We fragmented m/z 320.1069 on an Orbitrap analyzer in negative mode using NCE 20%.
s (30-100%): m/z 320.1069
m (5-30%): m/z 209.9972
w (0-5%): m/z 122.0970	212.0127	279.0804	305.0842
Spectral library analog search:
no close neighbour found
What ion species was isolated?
[M-H]-
Which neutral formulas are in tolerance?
C15H19N3O3S (-1.7 ppm), C12H17F2N3O5 (+1.7 ppm), C10H22F2NO6P (-3.4 ppm), C7H18ClF2N7O3 (+4.4 ppm); 27 CHNOPSFCl formulas within 5 ppm
Formula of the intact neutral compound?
C15H19N3O3S
What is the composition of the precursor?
C15H18N3O3S-
Translate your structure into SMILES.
O=S(=O)(NCCC1=CCCCC1)c1cnc2onc(C)c2c1
